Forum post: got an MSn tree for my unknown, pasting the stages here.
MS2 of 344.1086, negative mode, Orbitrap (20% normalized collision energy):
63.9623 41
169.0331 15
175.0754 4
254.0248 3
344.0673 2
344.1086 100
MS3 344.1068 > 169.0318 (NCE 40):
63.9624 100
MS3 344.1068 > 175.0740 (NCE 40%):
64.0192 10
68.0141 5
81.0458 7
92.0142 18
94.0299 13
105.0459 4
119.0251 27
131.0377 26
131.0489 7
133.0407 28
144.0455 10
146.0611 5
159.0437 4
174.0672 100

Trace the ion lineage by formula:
C17H18N3O3S- -(C9H9N3O)-> C8H9O2S-
C17H18N3O3S- -(C8H9O2S)-> C9H9N3O-
ADDUCT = [M-H]-
FORMULA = C17H19N3O3S
SMILES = Cc1cccc(CS(=O)(=O)NCc2ccc(-c3ccnn3C)o2)c1
